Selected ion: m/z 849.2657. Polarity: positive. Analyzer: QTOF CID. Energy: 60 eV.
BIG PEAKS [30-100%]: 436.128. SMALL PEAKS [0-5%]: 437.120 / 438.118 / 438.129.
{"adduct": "[2M+Na]+", "formula": "C19H22F3N3O2S"}
